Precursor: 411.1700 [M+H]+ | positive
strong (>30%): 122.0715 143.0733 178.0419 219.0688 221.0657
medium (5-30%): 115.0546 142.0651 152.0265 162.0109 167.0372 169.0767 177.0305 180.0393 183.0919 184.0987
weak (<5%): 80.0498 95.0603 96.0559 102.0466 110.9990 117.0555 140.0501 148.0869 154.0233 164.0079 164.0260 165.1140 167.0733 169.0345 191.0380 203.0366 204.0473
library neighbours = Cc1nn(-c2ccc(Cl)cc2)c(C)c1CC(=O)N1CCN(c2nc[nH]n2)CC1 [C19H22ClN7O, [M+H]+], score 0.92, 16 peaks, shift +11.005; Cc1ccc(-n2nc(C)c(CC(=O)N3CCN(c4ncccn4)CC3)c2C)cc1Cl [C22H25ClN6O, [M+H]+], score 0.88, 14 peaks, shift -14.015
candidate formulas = C21H23ClN6O (+1.3 ppm), C19H27FN4OS2 (+4.1 ppm), C11H26ClF3N8OS (+8.9 ppm); 146 CHNOPSFCl formulas within 10 ppm
formula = C21H23ClN6O
fragments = 219.0688 C12H12ClN2+; 183.0919 C12H11N2+; 122.0715 C6H8N3+
rdbe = 13
smiles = C1CN(c2ncccn2)CCN1C(=O)Cc1c(C)nn(-c2ccc(Cl)cc2)c1C
name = 2-[1-(4-chlorophenyl)-3,5-dimethyl-1H-pyrazol-4-yl]-1-[4-(pyrimidin-2-yl)piperazin-1-yl]ethan-1-one
instrument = Bruker timsTOF Pro 2
collision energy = 60 eV
ccs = 210.4
